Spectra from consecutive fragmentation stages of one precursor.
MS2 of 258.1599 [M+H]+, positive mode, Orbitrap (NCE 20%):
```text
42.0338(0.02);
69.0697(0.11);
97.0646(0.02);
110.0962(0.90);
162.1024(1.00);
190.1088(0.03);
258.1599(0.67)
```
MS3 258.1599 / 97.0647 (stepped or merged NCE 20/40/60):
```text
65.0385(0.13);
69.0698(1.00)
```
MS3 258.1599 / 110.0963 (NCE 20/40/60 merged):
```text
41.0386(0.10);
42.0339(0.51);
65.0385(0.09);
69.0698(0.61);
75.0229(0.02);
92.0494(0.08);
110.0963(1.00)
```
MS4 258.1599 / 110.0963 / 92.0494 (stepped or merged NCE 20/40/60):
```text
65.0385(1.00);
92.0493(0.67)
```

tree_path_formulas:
C15H20N3O+, minus C9H11N3 gives C6H9O+
C15H20N3O+, minus C8H8N2O gives C7H12N+, minus CH6 gives C6H6N+
Question: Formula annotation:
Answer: C15H19N3O
Question: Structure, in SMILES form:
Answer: CN(C(=O)C1CCCC1)c1nc2ccccc2n1C
Question: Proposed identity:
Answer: N-methyl-N-(1-methyl-1H-1,3-benzodiazol-2-yl)cyclopentanecarboxamide
